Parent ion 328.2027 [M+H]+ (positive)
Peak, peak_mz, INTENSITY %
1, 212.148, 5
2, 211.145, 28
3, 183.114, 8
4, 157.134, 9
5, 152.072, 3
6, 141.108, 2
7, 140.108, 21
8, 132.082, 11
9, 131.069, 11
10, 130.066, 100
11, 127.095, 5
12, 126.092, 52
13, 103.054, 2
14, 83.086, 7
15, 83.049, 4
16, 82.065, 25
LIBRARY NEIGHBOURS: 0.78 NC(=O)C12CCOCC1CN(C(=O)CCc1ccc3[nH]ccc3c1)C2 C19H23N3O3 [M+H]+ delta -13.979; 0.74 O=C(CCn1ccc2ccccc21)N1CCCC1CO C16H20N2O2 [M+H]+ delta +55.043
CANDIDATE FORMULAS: C19H25N3O2 (+2.3 ppm), C9H26FN9OS (-3.3 ppm), C14H31FNO4P (-6.3 ppm), C17H24F3N3 (+9.8 ppm); 27 CHNOPSFCl formulas within 10 ppm
FORMULA: C19H25N3O2
PRECURSOR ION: C19H26N3O2+
GROUPS: amide; benzene ring; indole; piperidine
SMILES: CNC(=O)CC1CCN(C(=O)CCn2ccc3ccccc32)CC1
INSTRUMENT: Bruker timsTOF Pro 2
COLLISION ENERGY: 40 eV
CCS: 173.2
